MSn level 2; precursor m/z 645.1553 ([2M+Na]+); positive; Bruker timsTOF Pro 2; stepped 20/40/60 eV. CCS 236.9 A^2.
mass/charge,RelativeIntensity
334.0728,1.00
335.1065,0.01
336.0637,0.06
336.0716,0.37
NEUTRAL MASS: 311.0837
FORMULA: C14H15ClFN3O2
FRAGMENTS: 334.0728 C14H15ClFN3NaO2+
